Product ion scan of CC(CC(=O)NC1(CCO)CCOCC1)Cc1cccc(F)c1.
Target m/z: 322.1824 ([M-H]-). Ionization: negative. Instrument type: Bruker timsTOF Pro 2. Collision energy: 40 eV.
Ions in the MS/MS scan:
84.0461 → 9; 95.0495 → 4; 109.0463 → 100
140.0738 → 2; 186.1132 → 4; 194.0952 → 3
194.0996 → 3; 212.1293 → 11; 246.1317 → 2
322.1830 → 2
